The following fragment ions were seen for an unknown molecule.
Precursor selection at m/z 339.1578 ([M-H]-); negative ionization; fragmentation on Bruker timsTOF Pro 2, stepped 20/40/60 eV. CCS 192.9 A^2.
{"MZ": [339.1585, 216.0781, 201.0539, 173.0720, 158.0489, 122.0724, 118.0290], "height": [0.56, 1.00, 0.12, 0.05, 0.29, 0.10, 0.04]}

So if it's [M-H]-, the molecule itself is 339.1578 + 1.0073 = 340.1651 Da.
Elemental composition C17H20N6O2 (+0.9 ppm, RDBE 11), picked from 48 formulas within 10 ppm.
Which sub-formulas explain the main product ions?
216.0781 C11H10N3O2-, loss of C6H9N3
201.0539 C8H5N6O-, loss of C9H14O
173.0720 C10H9N2O-, loss of C7H10N4O
122.0724 C6H8N3-, loss of C11H11N3O2
Verdict: CCC(NC(=O)c1cc(-c2ccc(OC)cc2)n[nH]1)c1nc(C)n[nH]1 (formula C17H20N6O2).
